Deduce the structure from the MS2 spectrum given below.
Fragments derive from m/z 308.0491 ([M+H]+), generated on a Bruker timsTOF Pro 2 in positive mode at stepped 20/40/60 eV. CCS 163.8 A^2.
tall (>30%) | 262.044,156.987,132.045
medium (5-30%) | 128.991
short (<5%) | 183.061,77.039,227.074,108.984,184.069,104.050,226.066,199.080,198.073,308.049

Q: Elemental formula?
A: C15H11ClFNO3
Q: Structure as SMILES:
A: O=C(O)Cc1cccc(NC(=O)c2ccc(F)cc2Cl)c1
